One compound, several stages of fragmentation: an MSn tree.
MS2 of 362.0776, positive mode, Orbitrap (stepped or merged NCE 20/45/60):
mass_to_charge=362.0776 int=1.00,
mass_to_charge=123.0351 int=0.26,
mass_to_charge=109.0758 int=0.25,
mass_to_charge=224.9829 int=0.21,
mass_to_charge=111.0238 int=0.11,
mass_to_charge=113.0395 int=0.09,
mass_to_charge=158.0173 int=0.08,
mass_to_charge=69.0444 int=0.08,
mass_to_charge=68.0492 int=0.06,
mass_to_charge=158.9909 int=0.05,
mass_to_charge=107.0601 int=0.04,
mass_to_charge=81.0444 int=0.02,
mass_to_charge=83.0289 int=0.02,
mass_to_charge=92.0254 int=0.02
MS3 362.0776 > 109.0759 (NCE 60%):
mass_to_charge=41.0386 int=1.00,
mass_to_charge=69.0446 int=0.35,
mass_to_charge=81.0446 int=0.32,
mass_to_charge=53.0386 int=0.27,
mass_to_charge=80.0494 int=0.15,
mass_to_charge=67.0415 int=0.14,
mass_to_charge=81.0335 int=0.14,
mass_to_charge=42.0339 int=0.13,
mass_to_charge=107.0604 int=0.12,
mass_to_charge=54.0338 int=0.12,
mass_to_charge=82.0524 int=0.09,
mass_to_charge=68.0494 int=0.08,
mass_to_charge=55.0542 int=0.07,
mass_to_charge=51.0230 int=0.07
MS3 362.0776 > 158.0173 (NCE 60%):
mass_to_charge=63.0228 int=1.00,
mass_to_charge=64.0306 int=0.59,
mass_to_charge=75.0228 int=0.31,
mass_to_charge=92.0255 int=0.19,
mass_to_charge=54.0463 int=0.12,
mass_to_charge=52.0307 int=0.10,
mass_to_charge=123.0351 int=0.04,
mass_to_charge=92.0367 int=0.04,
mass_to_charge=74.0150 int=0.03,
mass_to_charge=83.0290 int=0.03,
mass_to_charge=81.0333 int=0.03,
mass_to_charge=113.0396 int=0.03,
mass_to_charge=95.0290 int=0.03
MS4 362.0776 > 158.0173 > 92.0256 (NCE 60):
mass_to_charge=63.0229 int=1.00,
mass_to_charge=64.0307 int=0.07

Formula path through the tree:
C14H15F3N3O3S+ -(C8H6F3NO3S)-> C6H9N2+
adduct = [M+H]+
formula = C14H14F3N3O3S
smiles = O=S(=O)(c1ccccc1OC(F)(F)F)N1CC(Cn2ccnc2)C1
